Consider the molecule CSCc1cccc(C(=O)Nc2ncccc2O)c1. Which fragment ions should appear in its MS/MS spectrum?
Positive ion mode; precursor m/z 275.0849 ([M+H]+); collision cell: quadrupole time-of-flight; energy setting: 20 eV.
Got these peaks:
data = {165.0375: (100, "C9H9OS+"), 275.0854: (99, "C14H15N2O2S+"), 227.0822: (47, "C13H11N2O2+"), 257.0748: (45, "C14H13N2OS+"), 167.0344: 5, 137.0418: (2, "C8H9S+")}
